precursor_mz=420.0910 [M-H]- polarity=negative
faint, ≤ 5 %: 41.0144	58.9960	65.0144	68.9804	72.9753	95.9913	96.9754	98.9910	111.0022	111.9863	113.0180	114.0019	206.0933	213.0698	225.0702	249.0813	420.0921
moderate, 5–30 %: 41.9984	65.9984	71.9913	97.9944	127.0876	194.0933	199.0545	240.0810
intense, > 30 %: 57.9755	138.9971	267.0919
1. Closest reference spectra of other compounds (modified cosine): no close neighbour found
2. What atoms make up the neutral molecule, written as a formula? C18H20ClN5O3S
3. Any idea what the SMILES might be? C(N)(=O)C1CCN(C(=O)Cc2csc(NC(=O)Nc3ccc(Cl)cc3)n2)CC1
4. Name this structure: 1-[2-(2-{[(4-CHLOROPHENYL)CARBAMOYL]AMINO}-1,3-THIAZOL-4-YL)ACETYL]PIPERIDINE-4-CARBOXAMIDE
5. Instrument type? Orbitrap ID-X, MSn scans merged into one pseudo-MS2
6. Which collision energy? NCE 15/20/40/60 merged
